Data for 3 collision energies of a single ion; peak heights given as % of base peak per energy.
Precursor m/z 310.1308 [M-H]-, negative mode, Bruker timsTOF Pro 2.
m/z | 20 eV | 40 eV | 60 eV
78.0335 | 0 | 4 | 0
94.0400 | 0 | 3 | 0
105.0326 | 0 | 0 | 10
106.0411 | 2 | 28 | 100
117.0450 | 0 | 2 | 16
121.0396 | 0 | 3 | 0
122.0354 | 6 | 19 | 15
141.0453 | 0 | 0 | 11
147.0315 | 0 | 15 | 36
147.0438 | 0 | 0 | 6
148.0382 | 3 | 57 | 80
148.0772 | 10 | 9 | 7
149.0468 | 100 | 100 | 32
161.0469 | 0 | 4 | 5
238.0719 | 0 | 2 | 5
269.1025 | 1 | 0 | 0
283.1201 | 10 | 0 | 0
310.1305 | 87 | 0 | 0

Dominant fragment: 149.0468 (C6H5N4O-) at low energy, 106.0411 (C5H4N3-) at high energy.
Fragments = 149.0468 C6H5N4O-; 147.0315 C6H3N4O-; 141.0453 C9H5N2-; 122.0354 C5H4N3O-; 117.0450 C7H5N2-; 106.0411 C5H4N3-; 105.0326 C7H5O-
Formula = C16H17N5O2
Smiles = CCNC(=O)c1ccc(CNc2ncnc3onc(C)c23)cc1
